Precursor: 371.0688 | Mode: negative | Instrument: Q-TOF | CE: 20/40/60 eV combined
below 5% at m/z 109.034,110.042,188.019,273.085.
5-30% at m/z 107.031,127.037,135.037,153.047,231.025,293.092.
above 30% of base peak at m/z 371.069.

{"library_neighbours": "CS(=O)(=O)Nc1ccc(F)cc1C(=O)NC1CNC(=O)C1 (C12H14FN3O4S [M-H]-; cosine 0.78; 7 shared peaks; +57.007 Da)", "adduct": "[M-H]-", "candidate_formulas": "C11H18F5O6P (-0.1 ppm), C16H15F3N2O3S (+1.4 ppm), C13H20Cl2F2N4S (+1.9 ppm), C12H15F3N2O8 (-5.3 ppm); 168 CHNOPSFCl formulas within 10 ppm", "formula": "C16H15F3N2O3S", "fragments": "293.092 C15H12F3N2O-; 273.085 C15H11F2N2O-; 231.025 C8H8FN2O3S-; 153.047 C7H6FN2O-; 135.037 C7H4FN2-; 107.031 C7H4F-", "name": "N-[2-(2,5-difluorophenyl)ethyl]-5-fluoro-2-methanesulfonamidobenzamide", "smiles": "CS(=O)(=O)Nc1ccc(F)cc1C(=O)NCCc1cc(F)ccc1F"}
